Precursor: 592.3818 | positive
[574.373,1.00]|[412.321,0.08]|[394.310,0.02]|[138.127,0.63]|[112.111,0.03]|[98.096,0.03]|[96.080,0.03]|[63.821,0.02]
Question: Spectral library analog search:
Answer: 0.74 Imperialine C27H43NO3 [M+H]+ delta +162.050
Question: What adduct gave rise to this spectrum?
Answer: [M+H]+
Question: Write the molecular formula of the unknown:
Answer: C33H53NO8
Question: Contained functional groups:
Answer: ketone, alcohol, tertiary amine, glycoside, piperidine
Question: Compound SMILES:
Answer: C1C2C3CC4C(CC(=O)C5CC(OC6OC(CO)C(O)C(O)C6O)CCC54C)C3CCC2C(C)(O)C2CCC(C)CN12
Question: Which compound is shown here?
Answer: Imperialine 3-beta-D-glucoside
Question: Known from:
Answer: Fritillaria eduardii
Question: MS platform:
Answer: Orbitrap ID-X
Question: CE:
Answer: NCE 60
